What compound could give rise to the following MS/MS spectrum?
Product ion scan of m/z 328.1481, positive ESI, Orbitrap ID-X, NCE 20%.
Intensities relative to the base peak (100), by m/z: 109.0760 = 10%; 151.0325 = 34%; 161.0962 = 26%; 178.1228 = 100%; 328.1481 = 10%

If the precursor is [M+H]+, then M = 328.1481 - 1.0073 = 327.1408 Da.
Accurate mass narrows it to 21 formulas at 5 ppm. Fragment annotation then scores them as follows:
C18H21N3OS +0.9 ppm, 100%
C17H23ClFNO2 +2.1 ppm, 94%
C15H22FN3O2S -2.6 ppm, 100%
C16H23FNO3P +2.6 ppm, 94%
Coverage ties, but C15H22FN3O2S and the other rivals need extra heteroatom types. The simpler C18H21N3OS is right (+0.9 ppm; RDBE 10).
Fragment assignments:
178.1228 C11H16NO+, loss of C7H6N2S
161.0962 C11H13O+, loss of C7H9N3S
151.0325 C7H7N2S+, loss of C11H15NO
109.0760 C6H9N2+, loss of C12H13NOS
Interpreted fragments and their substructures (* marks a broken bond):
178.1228 *NC(=O)c1ccc(C(C)(C)C)cc1
161.0962 *C(=O)c1ccc(C(C)(C)C)cc1
151.0325 *C(=S)Nc1ccc(N)cc1
109.0760 *Nc1ccc(N)cc1
Conclusion: Tenovin-3, C18H21N3OS, CC(C)(C)c1ccc(C(=O)NC(=S)Nc2ccc(N)cc2)cc1.
